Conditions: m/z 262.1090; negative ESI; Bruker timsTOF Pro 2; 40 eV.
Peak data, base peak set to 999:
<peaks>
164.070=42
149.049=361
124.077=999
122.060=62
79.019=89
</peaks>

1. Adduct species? [M-H]-
2. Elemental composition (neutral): C14H17NO4
3. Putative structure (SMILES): Cc1oc(CN(C)C(=O)C2CC=CC2)cc1C(=O)O
4. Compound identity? 5-{[1-(cyclopent-3-en-1-yl)-N-methylformamido]methyl}-2-methylfuran-3-carboxylic acid
